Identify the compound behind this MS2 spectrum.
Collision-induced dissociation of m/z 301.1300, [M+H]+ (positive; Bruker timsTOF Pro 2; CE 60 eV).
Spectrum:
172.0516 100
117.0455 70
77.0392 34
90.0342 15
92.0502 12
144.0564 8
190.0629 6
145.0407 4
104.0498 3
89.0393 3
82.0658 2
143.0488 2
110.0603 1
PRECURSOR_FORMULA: C15H17N4O3+
Suggest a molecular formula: C15H16N4O3
Rings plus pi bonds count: 10
Structure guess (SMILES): c1cccc(-n2cnc(C(=O)N3CCC(C(=O)O)CC3)n2)c1
